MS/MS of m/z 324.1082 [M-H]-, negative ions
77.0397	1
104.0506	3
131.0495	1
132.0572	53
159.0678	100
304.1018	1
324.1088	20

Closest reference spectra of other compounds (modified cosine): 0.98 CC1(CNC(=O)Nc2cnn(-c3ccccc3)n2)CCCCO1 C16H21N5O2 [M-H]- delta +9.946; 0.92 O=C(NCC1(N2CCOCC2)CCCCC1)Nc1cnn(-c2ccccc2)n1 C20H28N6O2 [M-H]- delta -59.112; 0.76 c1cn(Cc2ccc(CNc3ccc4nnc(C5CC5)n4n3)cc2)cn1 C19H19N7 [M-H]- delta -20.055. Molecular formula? C14H14F3N5O. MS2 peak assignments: 159.0678 C8H7N4-. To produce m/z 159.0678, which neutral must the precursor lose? C6H6F3NO. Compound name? rac-1-(2-phenyl-2H-1,2,3-triazol-4-yl)-3-{[(1R,2R)-2-(trifluoromethyl)cyclopropyl]methyl}urea. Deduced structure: O=C(NCC1CC1C(F)(F)F)Nc1cnn(-c2ccccc2)n1. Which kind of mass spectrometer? Bruker timsTOF Pro 2. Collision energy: stepped 20/40/60 eV. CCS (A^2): 176.7.
